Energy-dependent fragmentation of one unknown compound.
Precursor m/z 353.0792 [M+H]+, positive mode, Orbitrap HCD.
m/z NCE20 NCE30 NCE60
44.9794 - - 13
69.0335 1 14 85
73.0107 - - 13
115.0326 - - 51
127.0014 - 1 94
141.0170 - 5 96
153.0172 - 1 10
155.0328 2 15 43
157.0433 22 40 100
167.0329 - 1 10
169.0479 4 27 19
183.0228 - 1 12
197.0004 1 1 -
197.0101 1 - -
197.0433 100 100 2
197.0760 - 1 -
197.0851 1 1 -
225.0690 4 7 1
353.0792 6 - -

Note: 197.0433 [C10H10FOS+] is the top peak at low CE, replaced by 157.0433 [C6H9N2OS+] once the energy is high.
What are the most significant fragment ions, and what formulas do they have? 197.0433 C10H10FOS+; 169.0479 C9H10FS+; 167.0329 C9H8FS+; 157.0433 C6H9N2OS+; 155.0328 C8H8FS+; 153.0172 C8H6FS+; 141.0170 C7H6FS+; 127.0014 C6H4FS+. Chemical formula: C16H17FN2O2S2. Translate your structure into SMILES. CC(=O)c1sc(NC(=O)CCCSc2ccc(F)cc2)nc1C.
